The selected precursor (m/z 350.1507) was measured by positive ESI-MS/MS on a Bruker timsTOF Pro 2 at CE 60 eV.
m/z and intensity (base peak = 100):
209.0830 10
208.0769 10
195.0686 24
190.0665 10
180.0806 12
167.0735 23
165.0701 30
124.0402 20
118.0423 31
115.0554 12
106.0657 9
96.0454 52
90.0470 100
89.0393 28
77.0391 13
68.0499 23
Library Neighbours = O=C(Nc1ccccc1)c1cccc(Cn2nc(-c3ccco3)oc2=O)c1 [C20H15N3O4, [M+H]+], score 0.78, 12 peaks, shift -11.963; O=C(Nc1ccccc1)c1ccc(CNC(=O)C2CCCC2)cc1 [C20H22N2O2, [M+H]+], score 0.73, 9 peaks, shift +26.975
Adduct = [M+H]+
Formula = C20H19N3O3
Fragments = 195.0686 C13H9NO+, 96.0454 C5H6NO+, 90.0470 C7H6+, 89.0393 C7H5+, 68.0499 C4H6N+
Groups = amide; benzene ring
Smiles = O=C(NCc1cccc(C(=O)Nc2ccccc2)c1)c1oc(C)nc1C
Name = 2,4-dimethyl-N-{[3-(phenylcarbamoyl)phenyl]methyl}-1,3-oxazole-5-carboxamide
